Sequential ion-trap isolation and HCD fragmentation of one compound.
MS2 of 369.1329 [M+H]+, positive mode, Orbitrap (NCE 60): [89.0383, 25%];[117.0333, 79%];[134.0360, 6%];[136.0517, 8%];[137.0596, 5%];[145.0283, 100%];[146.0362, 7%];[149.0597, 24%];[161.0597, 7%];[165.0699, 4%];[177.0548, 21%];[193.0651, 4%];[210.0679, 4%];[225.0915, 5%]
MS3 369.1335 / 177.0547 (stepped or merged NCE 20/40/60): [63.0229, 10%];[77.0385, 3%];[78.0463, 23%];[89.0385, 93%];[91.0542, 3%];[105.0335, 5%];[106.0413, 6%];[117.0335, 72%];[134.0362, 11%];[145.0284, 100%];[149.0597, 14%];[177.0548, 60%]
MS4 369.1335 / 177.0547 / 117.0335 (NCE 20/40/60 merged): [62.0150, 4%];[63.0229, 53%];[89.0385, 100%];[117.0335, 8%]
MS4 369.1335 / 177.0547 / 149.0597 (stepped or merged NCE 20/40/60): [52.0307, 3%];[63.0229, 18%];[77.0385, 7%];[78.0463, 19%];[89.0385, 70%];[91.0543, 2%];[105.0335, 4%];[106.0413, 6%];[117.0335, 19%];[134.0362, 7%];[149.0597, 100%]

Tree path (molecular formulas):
C21H21O6+, minus C11H12O3 gives C10H9O3+, minus C2H4O2 gives C8H5O+
C21H21O6+, minus C11H12O3 gives C10H9O3+, minus CO gives C9H9O2+
Formula	C21H20O6
Np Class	Shikimates and Phenylpropanoids / Diarylheptanoids / Linear diarylheptanoids
Smiles	Oc1ccc(C=CC(O)=CC(=O)C=Cc2ccc(O)c(OC)c2)cc1OC
Name	(1E,4Z,6E)-5-hydroxy-1,7-bis(4-hydroxy-3-methoxyphenyl)hepta-1,4,6-trien-3-one
Reported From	Curcuma longa, Curcuma zedoaria, Curcuma xanthorrhiza and others
